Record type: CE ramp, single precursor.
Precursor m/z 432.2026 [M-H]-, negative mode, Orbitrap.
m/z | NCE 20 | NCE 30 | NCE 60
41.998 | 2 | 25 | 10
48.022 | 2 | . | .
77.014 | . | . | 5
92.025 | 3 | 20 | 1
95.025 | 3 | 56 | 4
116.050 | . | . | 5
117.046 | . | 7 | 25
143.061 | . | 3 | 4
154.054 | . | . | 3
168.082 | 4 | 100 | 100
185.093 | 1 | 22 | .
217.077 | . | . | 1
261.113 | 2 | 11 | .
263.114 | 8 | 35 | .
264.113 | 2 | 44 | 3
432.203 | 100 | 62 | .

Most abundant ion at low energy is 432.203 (C24H26N5O3-); at high energy it is 168.082 (C12H10N-).
Major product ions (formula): 264.113 C16H14N3O-; 263.114 C12H15N4O3-; 261.113 C16H13N4-; 185.093 C8H13N2O3-; 168.082 C12H10N-; 92.025 C4H2N3-; 41.998 CNO-
Elemental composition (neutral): C24H27N5O3
Top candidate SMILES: O=C(CCCCCCNC(=O)c1cnc(N(c2ccccc2)c2ccccc2)nc1)NO
